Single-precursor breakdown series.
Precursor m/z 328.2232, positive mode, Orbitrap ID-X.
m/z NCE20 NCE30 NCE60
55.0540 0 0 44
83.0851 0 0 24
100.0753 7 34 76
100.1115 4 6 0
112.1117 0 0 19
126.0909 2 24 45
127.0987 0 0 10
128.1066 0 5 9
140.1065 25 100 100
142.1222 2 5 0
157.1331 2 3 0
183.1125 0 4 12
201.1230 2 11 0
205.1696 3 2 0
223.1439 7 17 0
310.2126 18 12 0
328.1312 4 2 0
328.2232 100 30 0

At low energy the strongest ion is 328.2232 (C16H30N3O4+), but at high energy 140.1065 (C8H14NO+) outgrows it.
1. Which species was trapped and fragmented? [M+H]+
2. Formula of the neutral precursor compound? C16H29N3O4
3. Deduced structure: CC1CCN(C(=O)C(=O)NCC(C)(O)CN2CCOCC2)CC1
